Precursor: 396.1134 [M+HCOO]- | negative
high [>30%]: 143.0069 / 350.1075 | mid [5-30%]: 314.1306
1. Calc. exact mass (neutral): 351.1150
2. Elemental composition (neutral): C17H19ClFN3O2
3. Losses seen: CH2O2 (formic acid from the adduct) to 350.1075
4. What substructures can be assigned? amide; benzene ring; pyrazole; aryl fluoride; aryl chloride
5. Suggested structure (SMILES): Cc1nn(C)cc1C1OCCC1NC(=O)Cc1ccc(F)cc1Cl
6. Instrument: Bruker timsTOF Pro 2
7. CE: 20 eV
8. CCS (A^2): 188.3
